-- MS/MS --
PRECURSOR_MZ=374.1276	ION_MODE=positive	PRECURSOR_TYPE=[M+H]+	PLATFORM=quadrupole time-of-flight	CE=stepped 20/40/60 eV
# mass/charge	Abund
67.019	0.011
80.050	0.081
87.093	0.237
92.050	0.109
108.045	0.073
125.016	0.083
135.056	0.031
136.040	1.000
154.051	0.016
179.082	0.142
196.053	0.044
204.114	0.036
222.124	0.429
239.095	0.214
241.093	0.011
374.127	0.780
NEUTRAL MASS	373.1193
PRECURSOR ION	C19H21ClN3O3+
FRAGMENTS	239.095 C12H16ClN2O+, 222.124 C11H16N3O2+, 179.082 C9H11N2O2+, 136.040 C7H6NO2+, 125.016 C7H6Cl+, 92.050 C6H6N+, 87.093 C4H11N2+, 80.050 C5H6N+
DIAGNOSTIC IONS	125.016 = chlorobenzyl
FORMULA	C19H20ClN3O3
RDBE	11
GROUPS	amide; benzene ring; pyridine; piperazine; aryl chloride
SMILES	Cc1cc(=O)c(C(=O)N2CCN(C(=O)Cc3cccc(Cl)c3)CC2)c[nH]1
NAME	5-{4-[2-(3-chlorophenyl)acetyl]piperazine-1-carbonyl}-2-methyl-1,4-dihydropyridin-4-one
